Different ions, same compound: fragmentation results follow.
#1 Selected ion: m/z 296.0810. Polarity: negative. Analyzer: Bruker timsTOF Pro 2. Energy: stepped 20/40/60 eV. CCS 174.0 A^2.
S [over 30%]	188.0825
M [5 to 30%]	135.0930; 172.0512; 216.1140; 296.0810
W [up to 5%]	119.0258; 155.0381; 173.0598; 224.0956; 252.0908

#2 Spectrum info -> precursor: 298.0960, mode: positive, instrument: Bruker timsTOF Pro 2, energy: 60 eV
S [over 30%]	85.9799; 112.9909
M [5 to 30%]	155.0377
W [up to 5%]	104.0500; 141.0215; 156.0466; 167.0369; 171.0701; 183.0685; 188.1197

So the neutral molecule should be 297.0883 from 296.0810 as [M-H]-; 297.0887 from 298.0960 as [M+H]+.
Question: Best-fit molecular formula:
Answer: C13H16ClN3O3
Question: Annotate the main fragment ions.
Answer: from the [M+H]+ precursor, 167.0369 C8H8ClN2+, 155.0377 C7H8ClN2+, 141.0215 C6H6ClN2+, 112.9909 C4H2ClN2+
Question: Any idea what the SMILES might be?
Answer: CC(C)c1ncc(Cl)c(C(=O)NC2(C(=O)O)CCC2)n1
